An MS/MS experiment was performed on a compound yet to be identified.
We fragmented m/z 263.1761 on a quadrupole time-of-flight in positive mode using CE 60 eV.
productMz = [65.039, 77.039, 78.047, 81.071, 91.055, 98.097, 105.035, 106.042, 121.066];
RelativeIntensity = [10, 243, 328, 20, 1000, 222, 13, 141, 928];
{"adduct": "[M+H]+", "formula": "C15H22N2O2", "groups": "amide; methoxy; primary amine; benzene ring; piperidine", "smiles": "COc1cccc(CC(=O)N2CCCC(CN)C2)c1", "name": "1-[3-(aminomethyl)piperidin-1-yl]-2-(3-methoxyphenyl)ethan-1-one"}
